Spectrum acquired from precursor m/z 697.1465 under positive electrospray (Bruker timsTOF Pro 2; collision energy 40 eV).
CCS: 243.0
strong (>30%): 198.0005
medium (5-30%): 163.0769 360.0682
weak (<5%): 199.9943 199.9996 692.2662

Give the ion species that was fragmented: [2M+Na]+
Computed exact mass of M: 337.0784
Formula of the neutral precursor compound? C16H16FNO4S
Structure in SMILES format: CC(C)(NS(=O)(=O)c1cccc(F)c1)c1ccc2c(c1)OCO2
